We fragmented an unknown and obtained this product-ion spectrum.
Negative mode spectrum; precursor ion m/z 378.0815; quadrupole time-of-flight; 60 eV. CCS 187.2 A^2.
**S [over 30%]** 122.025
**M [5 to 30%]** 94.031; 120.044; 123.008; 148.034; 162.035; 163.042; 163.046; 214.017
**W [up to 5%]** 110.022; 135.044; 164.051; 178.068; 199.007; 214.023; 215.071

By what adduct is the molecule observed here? [M-H]-
Deduce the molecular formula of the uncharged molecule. C18H18FNO5S
Structure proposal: COc1cc2c(cc1F)CCC2NS(=O)(=O)c1ccc2c(c1)OCCO2
